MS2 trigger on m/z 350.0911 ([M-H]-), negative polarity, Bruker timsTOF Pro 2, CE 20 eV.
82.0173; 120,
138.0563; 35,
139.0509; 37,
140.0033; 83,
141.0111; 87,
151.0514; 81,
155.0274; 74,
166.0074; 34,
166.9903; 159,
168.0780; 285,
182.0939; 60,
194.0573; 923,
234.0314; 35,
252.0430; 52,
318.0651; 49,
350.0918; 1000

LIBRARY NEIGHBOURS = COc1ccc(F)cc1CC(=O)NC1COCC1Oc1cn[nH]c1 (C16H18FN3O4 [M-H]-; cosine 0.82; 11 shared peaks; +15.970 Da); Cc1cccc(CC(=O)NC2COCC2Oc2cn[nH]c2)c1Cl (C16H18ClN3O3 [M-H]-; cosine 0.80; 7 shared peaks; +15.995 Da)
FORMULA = C16H18ClN3O4
PRECURSOR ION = C16H17ClN3O4-
FRAGMENTS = 252.0430 C12H11ClNO3-, 194.0573 C8H8N3O3-, 182.0939 C8H12N3O2-, 168.0780 C7H10N3O2-, 166.9903 C8H4ClO2-, 155.0274 C8H8ClO-, 151.0514 C7H7N2O2-, 141.0111 C7H6ClO-
GROUPS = amide, methoxy, benzene ring, pyrazole, aryl chloride
NAME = 2-(2-chloro-6-methoxyphenyl)-N-[(3S,4S)-4-(1H-pyrazol-4-yloxy)oxolan-3-yl]acetamide
SMILES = COc1cccc(Cl)c1CC(=O)NC1COCC1Oc1cn[nH]c1
